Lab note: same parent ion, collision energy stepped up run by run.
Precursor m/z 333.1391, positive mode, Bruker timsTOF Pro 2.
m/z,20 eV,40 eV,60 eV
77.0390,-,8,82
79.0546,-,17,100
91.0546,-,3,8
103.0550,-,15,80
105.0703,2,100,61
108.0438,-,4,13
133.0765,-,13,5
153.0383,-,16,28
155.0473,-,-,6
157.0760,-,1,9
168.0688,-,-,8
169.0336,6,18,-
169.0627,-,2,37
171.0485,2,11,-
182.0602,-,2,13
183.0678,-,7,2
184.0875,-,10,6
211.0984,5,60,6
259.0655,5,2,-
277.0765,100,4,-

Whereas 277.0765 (C12H13N4O2S+) is the most intense fragment under gentle conditions, 79.0546 (C6H7+) prevails under harsh ones.
adduct: [M+H]+
fragments: 277.0765 C12H13N4O2S+; 171.0485 C8H11O2S+; 169.0336 C8H9O2S+; 153.0383 C8H9OS+; 133.0765 C8H9N2+; 105.0703 C8H9+; 103.0550 C8H7+; 79.0546 C6H7+
formula: C16H20N4O2S
smiles: CCc1ccc(S(=O)(=O)Nc2nn(C(C)(C)C)cc2C#N)cc1
